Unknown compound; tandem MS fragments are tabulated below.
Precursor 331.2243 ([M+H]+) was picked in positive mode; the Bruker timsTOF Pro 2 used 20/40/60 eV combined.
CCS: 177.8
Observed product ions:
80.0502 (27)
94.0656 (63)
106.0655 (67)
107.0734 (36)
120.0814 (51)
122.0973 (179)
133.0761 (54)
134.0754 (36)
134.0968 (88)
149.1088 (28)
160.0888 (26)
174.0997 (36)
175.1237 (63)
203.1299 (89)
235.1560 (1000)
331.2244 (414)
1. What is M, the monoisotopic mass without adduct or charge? 330.2168
2. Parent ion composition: C17H27N6O+
3. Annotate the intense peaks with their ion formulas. 235.1560 C12H19N4O+; 203.1299 C11H15N4+; 122.0973 C8H12N+
4. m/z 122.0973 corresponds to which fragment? C8H12N+
5. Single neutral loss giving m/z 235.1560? C5H8N2
6. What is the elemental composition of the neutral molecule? C17H26N6O
7. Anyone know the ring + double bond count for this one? 8
8. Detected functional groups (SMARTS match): methoxy; tertiary amine; pyrrolidine; pyrazole
9. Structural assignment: COCc1n[nH]c(C2CN(CCc3ccnn3C)CC2C2CC2)n1
